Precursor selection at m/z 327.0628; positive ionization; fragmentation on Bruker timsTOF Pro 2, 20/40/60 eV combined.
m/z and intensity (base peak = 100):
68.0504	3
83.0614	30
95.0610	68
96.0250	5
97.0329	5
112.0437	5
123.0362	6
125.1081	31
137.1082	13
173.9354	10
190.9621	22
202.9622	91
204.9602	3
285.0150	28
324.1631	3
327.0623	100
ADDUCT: [M+H]+
NEUTRAL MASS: 326.0542
FORMULA: C13H16BrFN4
RDBE: 7
SMILES: Cc1nn(C(C)C)cc1CNc1ncc(F)cc1Br
